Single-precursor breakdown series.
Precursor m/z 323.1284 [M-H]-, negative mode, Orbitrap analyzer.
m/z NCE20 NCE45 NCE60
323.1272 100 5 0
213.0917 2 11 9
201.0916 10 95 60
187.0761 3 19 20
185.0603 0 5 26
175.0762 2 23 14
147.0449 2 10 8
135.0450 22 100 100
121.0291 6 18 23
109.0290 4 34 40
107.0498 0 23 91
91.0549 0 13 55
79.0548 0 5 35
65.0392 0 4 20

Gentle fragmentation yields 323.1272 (C20H19O4-) as the main ion, while stronger fragmentation makes 135.0450 (C8H7O2-) the main ion.
Peak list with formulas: 213.0917 C14H13O2-, 201.0916 C13H13O2-, 187.0761 C12H11O2-, 185.0603 C12H9O2-, 175.0762 C11H11O2-, 135.0450 C8H7O2-, 121.0291 C7H5O2-, 109.0290 C6H5O2-
Molecular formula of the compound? C20H20O4
To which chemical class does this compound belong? Phenylpropanoids and polyketides > Isoflavonoids > Pyranoisoflavonoids
Predicted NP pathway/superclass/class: Shikimates and Phenylpropanoids / Isoflavonoids
State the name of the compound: Glabridin
Tentative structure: CC1(C)C=Cc2c(ccc3c2OCC(c2ccc(O)cc2O)C3)O1
